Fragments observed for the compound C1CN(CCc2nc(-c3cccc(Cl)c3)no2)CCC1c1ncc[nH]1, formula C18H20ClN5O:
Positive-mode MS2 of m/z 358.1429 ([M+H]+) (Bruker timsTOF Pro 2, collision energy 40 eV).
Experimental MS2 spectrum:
(96.0810, 100%) <C6H10N+>; (121.0766, 13%) <C7H9N2+>; (164.1186, 59%) <C9H14N3+>
CCS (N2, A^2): 254.8
